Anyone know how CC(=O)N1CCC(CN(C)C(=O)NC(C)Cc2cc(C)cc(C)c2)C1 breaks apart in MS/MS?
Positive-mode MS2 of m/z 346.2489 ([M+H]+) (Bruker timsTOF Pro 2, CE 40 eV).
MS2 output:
#m/e	Height	annotation
82.066	15	C5H8N+
84.082	50	C5H10N+
115.124	48	C6H15N2+
119.086	21	C9H11+
126.092	15	C7H12NO+
139.124	8	C8H15N2+
141.103	21	C7H13N2O+
157.134	100	C8H17N2O+
